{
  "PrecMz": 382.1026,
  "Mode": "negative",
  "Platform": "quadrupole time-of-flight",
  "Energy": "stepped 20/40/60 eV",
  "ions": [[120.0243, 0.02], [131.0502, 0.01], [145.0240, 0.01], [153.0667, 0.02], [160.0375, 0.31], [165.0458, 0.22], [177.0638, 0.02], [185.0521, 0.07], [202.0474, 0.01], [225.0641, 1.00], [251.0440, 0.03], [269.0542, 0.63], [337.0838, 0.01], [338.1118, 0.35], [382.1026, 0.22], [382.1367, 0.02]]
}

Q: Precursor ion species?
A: [M-H]-
Q: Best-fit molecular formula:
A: C17H16F3N3O4
Q: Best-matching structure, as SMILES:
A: C(=O)(O)C1COCCN1C(=O)c1cnn(-c2cccc(C(F)(F)F)c2)c1C
